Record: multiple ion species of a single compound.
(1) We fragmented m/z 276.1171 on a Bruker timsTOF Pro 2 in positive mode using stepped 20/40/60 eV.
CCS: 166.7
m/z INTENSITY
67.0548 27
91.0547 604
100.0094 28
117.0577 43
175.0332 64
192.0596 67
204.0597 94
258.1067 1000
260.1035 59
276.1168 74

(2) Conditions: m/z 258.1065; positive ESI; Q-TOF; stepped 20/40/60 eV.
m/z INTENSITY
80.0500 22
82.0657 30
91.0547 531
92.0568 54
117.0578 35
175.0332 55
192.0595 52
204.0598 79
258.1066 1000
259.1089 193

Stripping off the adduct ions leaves 275.1098 from 276.1171 as [M+H]+, 275.1098 from 258.1065 as [M+H-H2O]+.
Q: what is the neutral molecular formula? C14H17N3OS
Top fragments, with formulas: from the [M+H]+ precursor, 258.1067 C14H16N3S+, 204.0597 C10H10N3S+, 192.0596 C9H10N3S+, 175.0332 C9H7N2S+, 91.0547 C7H7+
Propose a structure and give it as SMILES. OC(CNc1nnc(Cc2ccccc2)s1)C1CC1
